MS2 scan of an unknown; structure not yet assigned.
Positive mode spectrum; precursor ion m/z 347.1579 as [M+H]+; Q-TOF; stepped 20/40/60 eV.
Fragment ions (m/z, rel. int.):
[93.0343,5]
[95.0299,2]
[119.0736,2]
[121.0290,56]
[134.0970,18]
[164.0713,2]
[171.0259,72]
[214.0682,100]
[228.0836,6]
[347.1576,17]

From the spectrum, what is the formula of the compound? C19H20F2N2O2. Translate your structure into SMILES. CN1CCN(C(=O)c2ccc(OC(F)F)cc2)C(c2ccccc2)C1. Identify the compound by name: 1-[4-(difluoromethoxy)benzoyl]-4-methyl-2-phenylpiperazine.
